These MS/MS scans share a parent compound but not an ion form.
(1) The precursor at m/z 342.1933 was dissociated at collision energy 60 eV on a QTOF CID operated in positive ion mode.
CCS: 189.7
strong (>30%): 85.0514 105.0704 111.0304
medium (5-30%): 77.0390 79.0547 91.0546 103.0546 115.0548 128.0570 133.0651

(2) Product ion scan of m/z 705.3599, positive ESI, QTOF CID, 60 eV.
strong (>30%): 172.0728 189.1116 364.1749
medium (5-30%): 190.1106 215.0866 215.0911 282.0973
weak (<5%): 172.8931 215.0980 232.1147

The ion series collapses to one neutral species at 341.1860 from 342.1933 as [M+H]+, 341.1853 from 705.3599 as [2M+Na]+.
Which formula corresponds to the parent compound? C18H23N5O2. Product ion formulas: from the [2M+Na]+ precursor, 364.1749 C18H23N5NaO2+; 215.0911 C9H12N4NaO+; 190.1106 C9H12N5+; 189.1116 C8H14N4Na+; 172.0728 C9H11NNaO+. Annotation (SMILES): O=C(Nc1ncn(C2CCCCC2)n1)NC1c2ccccc2CC1O.
